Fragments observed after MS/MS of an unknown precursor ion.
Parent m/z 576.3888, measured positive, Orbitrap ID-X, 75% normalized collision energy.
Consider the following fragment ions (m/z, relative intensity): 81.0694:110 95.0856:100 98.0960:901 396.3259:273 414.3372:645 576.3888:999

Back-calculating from [M+H]+, 576.3888 - 1.0073 yields a neutral mass of 575.3815 Da.
5 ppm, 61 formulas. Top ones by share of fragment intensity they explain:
C24H50ClF4N9 +0.2 ppm, 100%
C32H48F3N5O +0.7 ppm, 100%
C33H53NO7 -1.2 ppm, 100%
C29H58ClN5S2 -1.2 ppm, 100%
C30H53N7S2 +2.0 ppm, 100%
Explained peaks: C33H53NO7 ties C30H53N7S2. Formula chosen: C33H53NO7 (-1.2 ppm, RDBE 8).
Assign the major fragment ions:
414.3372 C27H44NO2+, loss of an anhydrohexose (C6H10O5)
396.3259 C27H42NO+, loss of a hexose (C6H12O6)
98.0960 C6H12N+, loss of C27H42O7
95.0856 C7H11+, loss of C26H43NO7
81.0694 C6H9+, loss of C27H45NO7
Fragment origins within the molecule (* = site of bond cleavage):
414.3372 *OC1CCC2C(=O)CC3C4CCC5C(C)C6CCC(C)CN6CC5C4CC3C2(C)C1
396.3259 *C1CCC2C(=O)CC3C4CCC5C(C)C6CCC(C)CN6CC5C4CC3C2(C)C1
98.0960 *C1CCC(C)CN1*
Everything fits 6-oxocevan-2-yl hexopyranoside, C33H53NO7, SMILES CC1CCC2C(C)C3CCC4C(CC5C4CC(=O)C4CCC(OC6OC(CO)C(O)C(O)C6O)CC45C)C3CN2C1.
Anyone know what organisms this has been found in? Fritillaria pallidiflora, Fritillaria monantha, Fritillaria hupehensis
